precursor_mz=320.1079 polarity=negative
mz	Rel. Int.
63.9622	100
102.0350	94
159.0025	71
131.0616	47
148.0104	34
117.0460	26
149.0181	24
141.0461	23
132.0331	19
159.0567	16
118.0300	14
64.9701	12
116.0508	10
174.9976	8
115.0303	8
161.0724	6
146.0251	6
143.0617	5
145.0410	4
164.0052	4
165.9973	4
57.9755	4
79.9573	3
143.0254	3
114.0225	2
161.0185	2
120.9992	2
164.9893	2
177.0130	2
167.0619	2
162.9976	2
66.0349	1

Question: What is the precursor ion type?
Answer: [M-H]-
Question: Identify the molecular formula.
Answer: C15H19N3O3S
Question: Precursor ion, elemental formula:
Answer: C15H18N3O3S-
Question: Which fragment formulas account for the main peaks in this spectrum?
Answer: 159.0025 C8H3N2S-, 149.0181 C7H5N2S-, 148.0104 C7H4N2S-, 141.0461 C9H5N2-, 131.0616 C8H7N2-, 117.0460 C7H5N2-, 102.0350 C7H4N-, 63.9622 O2S-
Question: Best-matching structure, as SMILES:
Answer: N#Cc1ccc(S(=O)(=O)N2CCCC3CC32)c(NCCO)c1
Question: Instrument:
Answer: Orbitrap ID-X
Question: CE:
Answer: NCE 60
